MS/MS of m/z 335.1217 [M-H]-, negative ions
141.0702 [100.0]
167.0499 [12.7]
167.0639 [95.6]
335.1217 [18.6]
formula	C20H20N2OS
smiles	CC1CCc2nc(NC(=O)Cc3cccc4ccccc34)sc2C1
instrument	Orbitrap ID-X
collision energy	NCE 30
